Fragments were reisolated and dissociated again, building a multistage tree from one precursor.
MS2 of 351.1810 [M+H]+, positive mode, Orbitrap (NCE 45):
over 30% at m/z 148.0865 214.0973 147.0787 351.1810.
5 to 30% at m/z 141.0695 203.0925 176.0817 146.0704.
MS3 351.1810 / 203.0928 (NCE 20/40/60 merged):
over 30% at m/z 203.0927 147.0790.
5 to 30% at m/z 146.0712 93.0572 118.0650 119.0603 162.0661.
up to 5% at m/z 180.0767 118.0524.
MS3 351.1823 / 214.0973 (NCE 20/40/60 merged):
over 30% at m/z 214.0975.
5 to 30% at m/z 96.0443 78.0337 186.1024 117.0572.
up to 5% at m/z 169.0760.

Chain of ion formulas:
C20H23N4O2+, minus C10H12O gives C10H11N4O+
C20H23N4O2+, minus C8H11NO gives C12H12N3O+
Provide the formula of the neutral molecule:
C20H22N4O2
Q: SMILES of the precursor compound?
Cc1cc(C(=O)N2CCC(CO)(c3ccccc3)C2)c2c(C)[nH]nc2n1
